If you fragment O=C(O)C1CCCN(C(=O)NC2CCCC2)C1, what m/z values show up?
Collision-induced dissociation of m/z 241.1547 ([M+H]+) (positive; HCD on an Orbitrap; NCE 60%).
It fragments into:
44.050;3 = C2H6N+
55.054;6 = C4H7+
56.050;17 = C3H6N+
69.070;9 = C5H9+
84.081;100 = C5H10N+
112.076;15 = C6H10NO+
130.087;3 = C6H12NO2+
